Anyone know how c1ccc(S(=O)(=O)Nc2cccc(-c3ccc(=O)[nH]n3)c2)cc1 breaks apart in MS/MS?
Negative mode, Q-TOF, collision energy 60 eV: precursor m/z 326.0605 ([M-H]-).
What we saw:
strong (>30%): 93.034 184.052 [C10H6N3O-] 186.067 [C10H8N3O-]
medium (5-30%): 77.038 [C6H5-] 90.034 [C6H4N-] 95.024 [C4H3N2O-] 115.029 115.042 116.050 117.045 129.033 141.002 [C6H5O2S-] 141.045 [C9H5N2-] 157.041 158.047 190.066 191.061 192.081 260.083
weak (<5%): 217.076
Collision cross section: 175.4
